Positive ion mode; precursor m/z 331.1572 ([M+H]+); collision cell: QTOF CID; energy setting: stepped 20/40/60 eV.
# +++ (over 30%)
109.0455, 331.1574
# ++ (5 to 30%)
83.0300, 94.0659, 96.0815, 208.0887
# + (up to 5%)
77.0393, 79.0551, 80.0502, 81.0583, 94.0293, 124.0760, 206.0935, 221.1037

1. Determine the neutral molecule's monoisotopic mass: 330.1492
2. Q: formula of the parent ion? C17H20FN4O2+
3. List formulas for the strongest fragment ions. 221.1037 C10H13N4O2+; 208.0887 C10H11FN3O+; 109.0455 C7H6F+; 96.0815 C6H10N+
4. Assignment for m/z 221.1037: C10H13N4O2+
5. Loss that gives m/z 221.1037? C7H7F
6. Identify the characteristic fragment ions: 109.0455 = fluorobenzyl
7. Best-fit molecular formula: C17H19FN4O2
8. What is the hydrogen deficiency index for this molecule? 10
9. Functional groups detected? amide; secondary amine; benzene ring; pyrrolidine; aryl fluoride
10. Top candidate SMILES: O=C(Cc1noc(C23CCC2CNC3)n1)NCc1cccc(F)c1
